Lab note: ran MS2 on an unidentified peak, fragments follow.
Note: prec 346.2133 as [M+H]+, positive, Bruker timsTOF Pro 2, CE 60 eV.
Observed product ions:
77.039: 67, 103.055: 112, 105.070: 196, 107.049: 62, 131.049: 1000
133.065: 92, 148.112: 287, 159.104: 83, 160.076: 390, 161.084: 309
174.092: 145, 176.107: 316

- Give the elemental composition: C19H27N3O3
- Tentative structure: CC(=O)NC1CCCN(C(=O)C2(N(C)C)COc3ccccc3C2)C1
